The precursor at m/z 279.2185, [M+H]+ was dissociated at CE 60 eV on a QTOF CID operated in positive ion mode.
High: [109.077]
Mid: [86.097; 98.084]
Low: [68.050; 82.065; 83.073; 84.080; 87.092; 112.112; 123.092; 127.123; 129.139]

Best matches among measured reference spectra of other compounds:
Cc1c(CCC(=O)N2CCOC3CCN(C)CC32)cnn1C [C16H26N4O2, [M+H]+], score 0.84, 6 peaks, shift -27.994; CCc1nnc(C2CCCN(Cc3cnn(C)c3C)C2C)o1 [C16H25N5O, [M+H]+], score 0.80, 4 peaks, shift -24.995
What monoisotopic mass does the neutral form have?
278.2107
Composition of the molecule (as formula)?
C15H26N4O
Identify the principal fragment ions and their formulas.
129.139 C7H17N2+; 109.077 C6H9N2+; 98.084 C5H10N2+; 86.097 C5H12N+; 82.065 C5H8N+
Give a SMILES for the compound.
CCC1CN(C)CCN1C(=O)CCc1cnn(C)c1C
